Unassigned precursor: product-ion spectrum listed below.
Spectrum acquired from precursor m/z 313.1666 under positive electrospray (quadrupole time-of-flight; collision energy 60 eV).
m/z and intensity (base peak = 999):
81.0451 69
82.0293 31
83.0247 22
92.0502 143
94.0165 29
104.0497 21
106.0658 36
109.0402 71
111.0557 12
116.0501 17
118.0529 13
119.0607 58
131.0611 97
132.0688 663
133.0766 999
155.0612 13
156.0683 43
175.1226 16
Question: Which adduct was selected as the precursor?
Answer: [M+H]+
Question: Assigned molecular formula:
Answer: C17H20N4O2
Question: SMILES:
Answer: C(=O)(c1ccc(OC)nn1)N1CC(C(C)C)Nc2ccccc21
